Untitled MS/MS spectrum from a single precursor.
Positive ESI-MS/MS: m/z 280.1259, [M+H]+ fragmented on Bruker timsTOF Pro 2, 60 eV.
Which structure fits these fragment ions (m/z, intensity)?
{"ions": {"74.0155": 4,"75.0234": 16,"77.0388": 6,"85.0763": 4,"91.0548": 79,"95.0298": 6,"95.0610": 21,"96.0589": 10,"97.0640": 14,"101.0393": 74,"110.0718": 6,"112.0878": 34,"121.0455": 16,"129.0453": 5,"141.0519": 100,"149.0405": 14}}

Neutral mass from [M+H]+: 280.1259 - 1.0073 = 279.1186 Da.
Within 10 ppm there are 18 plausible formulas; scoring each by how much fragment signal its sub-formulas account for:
C14H15F2N3O +1.1 ppm, 100%
C9H13N9O2 -2.1 ppm, 95%
C11H16F3N3O2 -3.0 ppm, 96%
Fragment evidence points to C14H15F2N3O; deviation +1.1 ppm, 8 rings plus double bonds.
Peak-by-peak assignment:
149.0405 C9H6FO+, loss of C5H10FN3
141.0519 C8H7F2+, loss of C6H9N3O
112.0878 C5H10N3+, loss of C9H6F2O
110.0718 C5H8N3+, loss of C9H8F2O
77.0388 C6H5+, loss of C8H11F2N3O; phenyl
75.0234 C6H3+, loss of C8H13F2N3O
These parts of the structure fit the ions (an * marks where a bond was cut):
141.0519 *Cc1cccc(C(F)F)c1
112.0878 *Nc1[nH]nc(C)c1C
110.0718 *Nc1[nH]nc(C)c1C
77.0388 *c1cccc(*)c1
The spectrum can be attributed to 2-[3-(difluoromethyl)phenyl]-N-(3,4-dimethyl-1H-pyrazol-5-yl)acetamide, C14H15F2N3O, Cc1n[nH]c(NC(=O)Cc2cccc(C(F)F)c2)c1C.
